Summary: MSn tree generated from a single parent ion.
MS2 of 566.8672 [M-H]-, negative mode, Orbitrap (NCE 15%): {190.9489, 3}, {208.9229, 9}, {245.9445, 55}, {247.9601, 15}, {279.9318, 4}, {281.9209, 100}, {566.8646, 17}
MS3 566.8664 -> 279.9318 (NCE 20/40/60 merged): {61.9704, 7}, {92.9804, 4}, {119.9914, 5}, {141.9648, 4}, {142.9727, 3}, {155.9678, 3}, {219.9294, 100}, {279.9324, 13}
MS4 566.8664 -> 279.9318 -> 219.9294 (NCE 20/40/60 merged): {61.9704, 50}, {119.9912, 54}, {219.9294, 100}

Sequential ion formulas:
C16H15Cl4N2O4S4- -(C8H8Cl3NO2S)-> C8H7ClNO2S3- -(C2H4S)-> C6H3ClNO2S2-
Provide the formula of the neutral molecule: C16H16Cl4N2O4S4. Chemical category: Benzenoids > Benzene and substituted derivatives > Benzenesulfonamides. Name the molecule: KC7f2. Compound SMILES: O=S(=O)(NCCSSCCNS(=O)(=O)c1cc(Cl)ccc1Cl)c1cc(Cl)ccc1Cl.
